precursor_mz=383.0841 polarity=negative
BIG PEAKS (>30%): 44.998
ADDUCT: [M+HCOO]-
CANDIDATE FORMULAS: C16H19ClN2O2S (+0.9 ppm), C13H20ClFN2O3S (-2.4 ppm), C13H17ClF6O (-3.9 ppm); 53 CHNOPSFCl formulas within 5 ppm
FORMULA: C16H19ClN2O2S
SMILES: COC(C)(CNC(=O)NCc1cccs1)c1cccc(Cl)c1
INSTRUMENT: Orbitrap ID-X
COLLISION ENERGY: NCE 60%
